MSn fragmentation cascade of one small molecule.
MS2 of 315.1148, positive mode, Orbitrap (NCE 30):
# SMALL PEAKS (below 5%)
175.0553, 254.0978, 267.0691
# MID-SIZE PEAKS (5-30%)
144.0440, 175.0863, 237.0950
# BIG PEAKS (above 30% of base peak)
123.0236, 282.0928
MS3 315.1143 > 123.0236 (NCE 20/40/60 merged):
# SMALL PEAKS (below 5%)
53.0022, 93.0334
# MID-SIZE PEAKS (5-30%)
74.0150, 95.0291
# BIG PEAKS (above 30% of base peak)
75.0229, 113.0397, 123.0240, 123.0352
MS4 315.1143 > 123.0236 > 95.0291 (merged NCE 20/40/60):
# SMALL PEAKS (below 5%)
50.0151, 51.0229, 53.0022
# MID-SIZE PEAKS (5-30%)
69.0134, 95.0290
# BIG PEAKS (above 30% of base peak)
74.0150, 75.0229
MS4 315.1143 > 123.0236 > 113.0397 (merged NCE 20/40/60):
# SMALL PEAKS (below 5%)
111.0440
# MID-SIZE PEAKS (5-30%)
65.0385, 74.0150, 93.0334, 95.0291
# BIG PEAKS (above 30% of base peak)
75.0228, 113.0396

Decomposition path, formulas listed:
C17H16FN2O3+ -(C10H12N2O2)-> C7H4FO+ -(CO)-> C6H4F+
adduct: [M+H]+
formula: C17H15FN2O3
smiles: Fc1cccc(C(=O)C=Cc2cc(C=CC(=O)NO)n(C)c2)c1
